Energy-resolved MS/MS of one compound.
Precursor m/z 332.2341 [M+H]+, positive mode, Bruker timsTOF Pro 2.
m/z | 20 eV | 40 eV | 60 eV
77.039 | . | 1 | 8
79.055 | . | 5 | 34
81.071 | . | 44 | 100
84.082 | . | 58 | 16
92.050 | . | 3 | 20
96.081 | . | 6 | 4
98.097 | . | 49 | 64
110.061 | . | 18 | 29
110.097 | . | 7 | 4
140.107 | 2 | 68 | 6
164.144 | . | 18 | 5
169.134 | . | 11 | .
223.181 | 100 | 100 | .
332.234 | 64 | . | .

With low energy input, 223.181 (C13H23N2O+) is the prominent product ion; with high energy input, 81.071 (C6H9+) is.
What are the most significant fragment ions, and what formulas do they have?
223.181 C13H23N2O+, 169.134 C9H17N2O+, 164.144 C11H18N+, 140.107 C8H14NO+, 110.061 C6H8NO+, 98.097 C6H12N+, 92.050 C6H6N+, 84.082 C5H10N+
Deduce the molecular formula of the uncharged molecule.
C19H29N3O2
Putative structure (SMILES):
CC(=O)NC1CCC(N2CCC(Oc3cccc(C)n3)CC2)CC1
